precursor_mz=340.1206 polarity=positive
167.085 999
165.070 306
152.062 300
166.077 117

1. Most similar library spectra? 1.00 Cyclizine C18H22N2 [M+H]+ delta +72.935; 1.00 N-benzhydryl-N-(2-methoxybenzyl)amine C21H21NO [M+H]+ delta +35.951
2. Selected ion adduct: [M+H]+
3. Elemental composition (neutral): C19H18ClN3O
4. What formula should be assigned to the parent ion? C19H19ClN3O+
5. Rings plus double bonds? 12
6. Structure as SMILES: Cc1c(Cl)c(C(=O)NC(c2ccccc2)c2ccccc2)nn1C
7. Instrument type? Orbitrap ID-X
8. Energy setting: NCE 60
